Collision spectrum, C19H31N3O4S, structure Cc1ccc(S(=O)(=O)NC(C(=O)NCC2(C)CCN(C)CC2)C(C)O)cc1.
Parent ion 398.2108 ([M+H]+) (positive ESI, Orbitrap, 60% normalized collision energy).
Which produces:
91.0539(232) [C7H7+] 109.0645(322) [C7H9O+] 110.0961(293) [C7H12N+] 119.0601(218) 124.1118(425) [C8H14N+] 126.1274(1000) [C8H16N+] 155.0160(233) [C7H7O2S+] 169.1336(521) [C9H17N2O+]
